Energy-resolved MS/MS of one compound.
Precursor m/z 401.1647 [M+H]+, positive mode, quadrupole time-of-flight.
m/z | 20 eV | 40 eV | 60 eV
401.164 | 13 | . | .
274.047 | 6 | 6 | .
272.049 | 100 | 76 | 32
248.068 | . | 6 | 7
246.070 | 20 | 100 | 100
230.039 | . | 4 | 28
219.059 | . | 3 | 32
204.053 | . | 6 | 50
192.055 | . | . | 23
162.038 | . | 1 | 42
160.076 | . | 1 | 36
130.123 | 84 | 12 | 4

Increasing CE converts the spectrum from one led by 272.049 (C13H10N3O2S+) to one led by 246.070 (C12H12N3OS+).
1. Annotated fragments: 272.049 C13H10N3O2S+, 246.070 C12H12N3OS+, 230.039 C11H8N3OS+, 219.059 C11H11N2OS+, 130.123 C7H16NO+
2. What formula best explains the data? C20H24N4O3S
3. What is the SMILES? CC(CC1CCOC1)NC(=O)Nc1nc(-c2ccc3c(c2)CCC(=O)N3)cs1
